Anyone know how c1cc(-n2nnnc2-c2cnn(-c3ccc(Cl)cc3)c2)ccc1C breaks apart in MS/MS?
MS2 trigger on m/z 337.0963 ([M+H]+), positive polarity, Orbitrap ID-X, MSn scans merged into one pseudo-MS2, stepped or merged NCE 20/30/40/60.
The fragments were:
strong (>30%): 309.0902 294.0793
medium (5-30%): 172.0868 91.0541 [C7H7+] 145.0759 [C9H9N2+] 273.1135 274.1214 337.0962 [C17H14ClN6+] 79.0541 [C6H7+] 106.0650 65.0385
weak (<5%): 77.0384 [C6H5+] 256.0868 118.0650 258.0898 51.0229
